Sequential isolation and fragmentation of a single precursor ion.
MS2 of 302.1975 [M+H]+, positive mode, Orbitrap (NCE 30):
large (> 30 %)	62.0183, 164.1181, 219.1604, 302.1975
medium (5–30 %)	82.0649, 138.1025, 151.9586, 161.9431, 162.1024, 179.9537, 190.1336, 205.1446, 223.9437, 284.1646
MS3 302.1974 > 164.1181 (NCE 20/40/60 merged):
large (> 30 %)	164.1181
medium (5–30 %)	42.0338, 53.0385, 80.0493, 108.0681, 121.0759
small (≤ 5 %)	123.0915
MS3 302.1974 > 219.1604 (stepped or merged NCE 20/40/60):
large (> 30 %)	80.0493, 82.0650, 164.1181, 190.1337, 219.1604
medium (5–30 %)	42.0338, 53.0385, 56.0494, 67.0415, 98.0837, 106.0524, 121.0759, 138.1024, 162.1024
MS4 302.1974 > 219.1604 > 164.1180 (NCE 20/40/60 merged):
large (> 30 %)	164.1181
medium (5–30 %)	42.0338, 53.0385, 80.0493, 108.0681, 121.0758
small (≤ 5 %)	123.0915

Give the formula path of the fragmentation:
C16H24N5O+ -(C7H10N2O)-> C9H14N3+
C16H24N5O+ -(C4H5NO)-> C12H19N4+ -(C3H5N)-> C9H14N3+
Q: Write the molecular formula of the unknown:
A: C16H23N5O
Q: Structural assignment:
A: c1(C)cc(CN2CCN(c3nc(C)nc(C)c3C)CC2)no1
